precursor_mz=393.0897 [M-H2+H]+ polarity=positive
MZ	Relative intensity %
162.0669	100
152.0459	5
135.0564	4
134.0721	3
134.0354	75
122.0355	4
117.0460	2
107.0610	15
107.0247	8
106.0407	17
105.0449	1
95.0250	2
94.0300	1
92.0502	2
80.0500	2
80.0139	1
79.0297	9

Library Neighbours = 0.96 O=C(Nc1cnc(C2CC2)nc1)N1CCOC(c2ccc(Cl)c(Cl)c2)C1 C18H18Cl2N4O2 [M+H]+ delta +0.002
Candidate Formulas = C14H15FN8O3S (+2.3 ppm), C18H20Cl2N4O2 (+4.4 ppm), C24H20ClFS (+5.7 ppm), C9H19ClF3N8O2P (-7.2 ppm); 190 CHNOPSFCl formulas within 10 ppm
Formula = C18H20Cl2N4O2
Precursor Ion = C18H19Cl2N4O2+
Fragments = 162.0669 C8H8N3O+, 134.0354 C6H4N3O+, 106.0407 C5H4N3+
Groups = urea; benzene ring; morpholine; pyrazole; aryl chloride
Smiles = C1(Cn2cc(NC(=O)N3CCOC(c4ccc(Cl)c(Cl)c4)C3)cn2)CC1
Name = N-[1-(cyclopropylmethyl)-1H-pyrazol-4-yl]-2-(3,4-dichlorophenyl)morpholine-4-carboxamide
Instrument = Bruker timsTOF Pro 2
Collision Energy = 60 eV
Ccs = 190.0
